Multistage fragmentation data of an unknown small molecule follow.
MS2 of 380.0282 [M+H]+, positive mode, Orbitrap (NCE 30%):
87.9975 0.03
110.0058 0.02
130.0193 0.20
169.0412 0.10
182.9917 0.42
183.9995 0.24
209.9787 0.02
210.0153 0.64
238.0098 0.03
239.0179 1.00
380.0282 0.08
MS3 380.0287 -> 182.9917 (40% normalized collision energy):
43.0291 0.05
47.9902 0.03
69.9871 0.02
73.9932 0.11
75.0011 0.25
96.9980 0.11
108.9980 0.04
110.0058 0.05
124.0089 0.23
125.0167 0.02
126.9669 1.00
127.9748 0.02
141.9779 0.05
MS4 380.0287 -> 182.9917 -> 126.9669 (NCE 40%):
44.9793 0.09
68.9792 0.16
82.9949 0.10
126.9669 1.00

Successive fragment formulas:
C16H15ClN3O2S2+ -(C10H10ClO2)-> C6H5N3S2+
Q: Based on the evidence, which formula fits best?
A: C16H14ClN3O2S2
Q: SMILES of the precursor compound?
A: Cc1cc(Cl)ccc1OC(C)C(=O)Nc1nnc(-c2cccs2)s1
